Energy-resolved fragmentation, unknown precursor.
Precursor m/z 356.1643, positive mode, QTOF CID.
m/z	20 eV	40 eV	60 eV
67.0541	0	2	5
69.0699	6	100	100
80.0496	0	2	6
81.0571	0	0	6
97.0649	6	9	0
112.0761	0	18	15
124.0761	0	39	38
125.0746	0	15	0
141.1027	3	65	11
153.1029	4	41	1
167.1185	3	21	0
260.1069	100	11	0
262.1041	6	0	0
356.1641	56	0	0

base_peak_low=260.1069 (C10H18N3O3S+); base_peak_high=69.0699 (C5H9+)
Adduct: [M+H]+
Fragments: 260.1069 C10H18N3O3S+, 141.1027 C7H13N2O+, 124.0761 C7H10NO+, 112.0761 C6H10NO+, 69.0699 C5H9+
Formula: C16H25N3O4S
Smiles: CC(C)c1cc(CNS(=O)(=O)C2CN(C(=O)C3CCCC3)C2)on1
